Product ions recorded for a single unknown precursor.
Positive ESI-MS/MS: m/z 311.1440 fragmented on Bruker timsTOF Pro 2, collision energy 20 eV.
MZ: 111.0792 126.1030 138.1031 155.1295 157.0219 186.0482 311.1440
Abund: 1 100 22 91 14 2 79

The [M+H]+ assignment implies a neutral mass of 311.1440 - 1.0073 = 310.1367 Da.
Filtering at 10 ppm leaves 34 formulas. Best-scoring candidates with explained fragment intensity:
C11H21F2N4O2P -1.0 ppm, 99%
C15H20ClFN4 +2.2 ppm, 100%
C8H22N8OS2 +3.0 ppm, 100%
C13H16F2N6O +4.4 ppm, 100%
C15H20ClFN4 and C8H22N8OS2 explain the fragments about equally well. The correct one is C15H20ClFN4 (+2.2 ppm, RDBE 7).
Going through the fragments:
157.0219 C8H7ClF+, loss of C7H14N4
155.1295 C7H15N4+, loss of C8H6ClF
138.1031 C7H12N3+, loss of C8H9ClFN
126.1030 C6H12N3+, loss of C9H9ClFN
Parts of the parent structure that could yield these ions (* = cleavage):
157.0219 *C(C)c1ccc(F)cc1Cl
155.1295 *NCc1nnc(C(C)C)n1C
138.1031 *Cc1nnc(C(C)C)n1C
126.1030 *c1nnc(C(C)C)n1C
What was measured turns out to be CC(C)c1nnc(CNC(C)c2ccc(F)cc2Cl)n1C, i.e. C15H20ClFN4.
